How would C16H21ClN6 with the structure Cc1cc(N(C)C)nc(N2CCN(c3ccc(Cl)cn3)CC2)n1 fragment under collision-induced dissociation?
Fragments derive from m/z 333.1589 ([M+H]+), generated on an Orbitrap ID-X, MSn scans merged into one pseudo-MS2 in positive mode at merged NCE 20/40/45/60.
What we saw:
179.129 999
333.159 559
155.037 510
130.005 139
107.060 98
181.053 92
111.995 84
76.018 75
95.060 71
109.076 61
205.145 57
154.097 55
